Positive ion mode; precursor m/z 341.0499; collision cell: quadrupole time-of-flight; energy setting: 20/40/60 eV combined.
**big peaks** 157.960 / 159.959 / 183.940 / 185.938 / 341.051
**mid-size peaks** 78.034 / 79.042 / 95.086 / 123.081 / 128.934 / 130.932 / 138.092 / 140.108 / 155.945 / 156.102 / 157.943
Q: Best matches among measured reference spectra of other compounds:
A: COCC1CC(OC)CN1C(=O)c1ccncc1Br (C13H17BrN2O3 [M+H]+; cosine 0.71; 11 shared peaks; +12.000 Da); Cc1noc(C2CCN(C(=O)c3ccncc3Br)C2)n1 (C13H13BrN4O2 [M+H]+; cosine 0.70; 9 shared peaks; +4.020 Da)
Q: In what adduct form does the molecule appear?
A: [M+H]+
Q: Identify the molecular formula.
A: C14H17BrN2O3
Q: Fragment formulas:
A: 183.940 C6H3BrNO+, 157.960 C5H5BrN+, 155.945 C5H3BrN+, 138.092 C8H12NO+, 79.042 C5H5N+
Q: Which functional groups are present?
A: carboxylic acid, amide, pyridine, piperidine, aryl bromide
Q: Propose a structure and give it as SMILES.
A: O=C(O)CCC1CCCCN1C(=O)c1ccncc1Br
